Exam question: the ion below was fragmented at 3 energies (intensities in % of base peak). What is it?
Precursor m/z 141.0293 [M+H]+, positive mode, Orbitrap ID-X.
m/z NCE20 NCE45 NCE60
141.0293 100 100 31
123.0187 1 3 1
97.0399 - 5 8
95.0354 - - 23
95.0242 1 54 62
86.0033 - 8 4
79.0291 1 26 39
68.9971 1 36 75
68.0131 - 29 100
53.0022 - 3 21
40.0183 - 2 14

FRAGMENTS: 95.0242 C4H3N2O+; 79.0291 C4H3N2+
FORMULA: C5H4N2O3
SMILES: O=C(O)c1c[nH]ncc1=O
NAME: 5-hydroxypyridazine-4-carboxylic acid
